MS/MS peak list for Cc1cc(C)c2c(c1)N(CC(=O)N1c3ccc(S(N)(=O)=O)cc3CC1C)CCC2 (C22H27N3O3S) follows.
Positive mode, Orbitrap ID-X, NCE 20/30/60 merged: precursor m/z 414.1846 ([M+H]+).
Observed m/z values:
short, ≤ 5 %: 144.0809 [C10H10N+], 145.0887 [C10H11N+], 161.1200 [C11H15N+]. medium, 5–30 %: 146.0966 [C10H12N+], 158.0966 [C11H12N+], 159.1043 [C11H13N+], 414.1851 [C22H28N3O3S+]. tall, > 30 %: 174.1278 [C12H16N+].
